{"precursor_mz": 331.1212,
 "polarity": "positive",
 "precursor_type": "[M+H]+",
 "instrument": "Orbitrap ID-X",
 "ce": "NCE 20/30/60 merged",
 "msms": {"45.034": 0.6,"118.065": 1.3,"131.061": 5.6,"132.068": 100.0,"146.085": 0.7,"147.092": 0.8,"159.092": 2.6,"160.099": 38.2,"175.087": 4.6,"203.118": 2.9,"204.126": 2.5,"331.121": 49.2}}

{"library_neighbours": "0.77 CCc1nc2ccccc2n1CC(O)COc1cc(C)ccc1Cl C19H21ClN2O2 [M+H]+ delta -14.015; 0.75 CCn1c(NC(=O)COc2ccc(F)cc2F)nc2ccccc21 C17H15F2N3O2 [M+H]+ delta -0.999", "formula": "C18H19ClN2O2", "fragments": "175.087 C10H11N2O+; 160.099 C10H12N2+; 132.068 C8H8N2+; 131.061 C8H7N2+", "groups": "benzene ring; imidazole; aryl chloride", "smiles": "C(Oc1ccc(Cl)cc1)c1nc2ccccc2n1CCOCC"}
